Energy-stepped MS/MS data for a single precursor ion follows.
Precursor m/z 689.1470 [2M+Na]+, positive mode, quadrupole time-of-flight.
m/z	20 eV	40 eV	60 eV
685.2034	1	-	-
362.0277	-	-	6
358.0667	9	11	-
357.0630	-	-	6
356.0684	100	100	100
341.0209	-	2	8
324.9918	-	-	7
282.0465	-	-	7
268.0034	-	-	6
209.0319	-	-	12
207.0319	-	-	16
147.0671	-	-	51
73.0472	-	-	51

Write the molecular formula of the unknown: C15H15N3O4S
Structure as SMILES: O=C(Cc1nc(-c2ccc([N+](=O)[O-])cc2)cs1)N1CCOCC1
Title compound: 1-(morpholin-4-yl)-2-[4-(4-nitrophenyl)-1,3-thiazol-2-yl]ethan-1-one
